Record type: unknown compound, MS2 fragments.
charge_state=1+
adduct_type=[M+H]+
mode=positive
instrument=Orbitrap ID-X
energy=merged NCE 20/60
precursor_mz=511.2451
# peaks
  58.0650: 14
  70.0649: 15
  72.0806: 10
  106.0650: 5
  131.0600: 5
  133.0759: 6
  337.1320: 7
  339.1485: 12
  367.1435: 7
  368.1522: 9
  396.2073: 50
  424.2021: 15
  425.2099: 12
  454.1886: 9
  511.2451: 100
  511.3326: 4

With [M+H]+ as the ion type, we get M = 511.2451 - 1.0073 = 510.2378.
Searched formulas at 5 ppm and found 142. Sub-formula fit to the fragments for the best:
C29H30N6O3 -0.2 ppm, 95%
C20H32FN10O3P -0.4 ppm, 91%
C21H34N8O5S +1.1 ppm, 95%
C18H35FN8O6S -1.2 ppm, 92%
Fragment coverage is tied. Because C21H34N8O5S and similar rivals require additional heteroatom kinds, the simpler C29H30N6O3 is chosen (-0.2 ppm; RDBE 18).
Interpreting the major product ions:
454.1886 C26H24N5O3+, loss of C3H7N
72.0806 C4H10N+, loss of C25H21N5O3
70.0649 C4H8N+, loss of C25H23N5O3
58.0650 C3H8N+, loss of C26H23N5O3
Taken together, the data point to CN1CCN(c2ccc3nc(-c4ccc5nc(-c6cccc(OCCCC(=O)O)c6)[nH]c5c4)[nH]c3c2)CC1 (C29H30N6O3).
